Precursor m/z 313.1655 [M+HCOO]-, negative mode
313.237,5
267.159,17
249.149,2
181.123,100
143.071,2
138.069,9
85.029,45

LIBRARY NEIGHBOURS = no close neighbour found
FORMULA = C15H24O4
NEUTRAL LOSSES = CH2O2 (formic acid from the adduct) to 267.159
RDBE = 4
SMILES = CC(C)C(=O)C1(C(C)CC(=O)O)CCC(C)C(=O)C1
NAME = Acoric acid
INSTRUMENT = Orbitrap ID-X
COLLISION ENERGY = NCE 30%
